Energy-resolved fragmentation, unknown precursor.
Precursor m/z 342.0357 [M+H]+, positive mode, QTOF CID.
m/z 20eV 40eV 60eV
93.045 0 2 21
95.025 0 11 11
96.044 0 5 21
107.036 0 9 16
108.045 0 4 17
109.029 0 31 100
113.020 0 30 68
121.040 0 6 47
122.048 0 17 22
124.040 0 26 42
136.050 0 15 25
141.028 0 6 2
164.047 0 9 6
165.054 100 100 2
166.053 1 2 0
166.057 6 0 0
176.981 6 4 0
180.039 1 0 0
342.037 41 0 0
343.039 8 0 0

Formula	C13H9F2N3O4S
Smiles	Cc1occc1-c1nnc(NS(=O)(=O)c2cc(F)ccc2F)o1
